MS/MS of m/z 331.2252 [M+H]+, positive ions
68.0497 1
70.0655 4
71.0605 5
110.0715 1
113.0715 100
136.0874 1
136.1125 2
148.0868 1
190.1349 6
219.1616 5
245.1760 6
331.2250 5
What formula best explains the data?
C17H26N6O
Formula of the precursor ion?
C17H27N6O+
Fragment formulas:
245.1760 C14H21N4+; 219.1616 C12H19N4+; 190.1349 C11H16N3+; 113.0715 C5H9N2O+; 71.0605 C3H7N2+; 70.0655 C4H8N+
Fingerprint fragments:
70.0655 = pyrrolinium (proline/pyrrolidine immonium)
rdbe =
8
Structure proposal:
O=C1NCCN1CCN1CC(c2nc(C3CC3)n[nH]2)C(C2CC2)C1
Which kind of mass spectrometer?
Bruker timsTOF Pro 2
Collision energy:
40 eV
Collision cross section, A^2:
183.2
